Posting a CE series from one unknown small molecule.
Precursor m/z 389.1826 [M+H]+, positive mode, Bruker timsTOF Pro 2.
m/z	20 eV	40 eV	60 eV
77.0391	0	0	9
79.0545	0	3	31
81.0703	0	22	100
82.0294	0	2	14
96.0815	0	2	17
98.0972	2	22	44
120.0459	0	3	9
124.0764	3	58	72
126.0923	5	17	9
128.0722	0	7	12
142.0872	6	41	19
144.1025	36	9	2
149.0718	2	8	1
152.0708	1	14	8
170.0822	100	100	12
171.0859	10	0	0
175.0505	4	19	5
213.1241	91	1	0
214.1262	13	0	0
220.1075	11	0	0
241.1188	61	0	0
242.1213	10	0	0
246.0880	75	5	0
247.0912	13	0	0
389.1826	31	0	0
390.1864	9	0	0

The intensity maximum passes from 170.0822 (C8H12NO3+) at low energy to 81.0703 (C6H9+) at high energy.
What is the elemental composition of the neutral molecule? C19H24N4O5
Best-matching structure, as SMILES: COc1ccccc1-c1noc(C(C)NC(=O)N2CCC(C(=O)O)C(C)C2)n1
